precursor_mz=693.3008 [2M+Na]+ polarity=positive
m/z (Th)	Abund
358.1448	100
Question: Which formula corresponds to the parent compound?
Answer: C18H25NO3S
Question: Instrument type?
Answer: Bruker timsTOF Pro 2
Question: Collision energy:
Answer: 40 eV
Question: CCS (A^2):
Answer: 260.9
